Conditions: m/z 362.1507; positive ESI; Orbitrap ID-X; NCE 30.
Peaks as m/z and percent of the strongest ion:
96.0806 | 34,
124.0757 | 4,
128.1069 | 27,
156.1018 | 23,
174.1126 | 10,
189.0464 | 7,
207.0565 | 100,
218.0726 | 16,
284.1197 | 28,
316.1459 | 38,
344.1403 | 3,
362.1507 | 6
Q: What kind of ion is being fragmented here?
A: [M+H]+
Q: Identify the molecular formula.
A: C18H20FN3O4
Q: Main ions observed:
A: 316.1459 C17H19FN3O2+, 284.1197 C16H15FN3O+, 96.0806 C6H10N+
Q: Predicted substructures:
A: carboxylic acid, amide, methoxy, benzene ring, piperidine, pyrazole, aryl fluoride
Q: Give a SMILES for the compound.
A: COCC1(C(=O)O)CCN(C(=O)c2cc(-c3ccc(F)cc3)n[nH]2)CC1
